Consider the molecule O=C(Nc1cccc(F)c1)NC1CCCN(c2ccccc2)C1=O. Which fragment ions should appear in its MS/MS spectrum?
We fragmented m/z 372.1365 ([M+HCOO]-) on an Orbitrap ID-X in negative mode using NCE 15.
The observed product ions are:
44.9977: 265, 110.0407: 32, 215.0819: 116, 326.1305: 999
